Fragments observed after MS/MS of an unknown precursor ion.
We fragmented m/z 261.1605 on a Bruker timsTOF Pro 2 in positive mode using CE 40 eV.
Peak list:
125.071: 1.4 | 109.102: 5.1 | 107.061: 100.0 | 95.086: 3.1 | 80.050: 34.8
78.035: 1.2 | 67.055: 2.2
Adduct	[M+H]+
Formula	C15H20N2O2
Smiles	O=C(CC1CC2CCC1C2)Nc1ncccc1CO
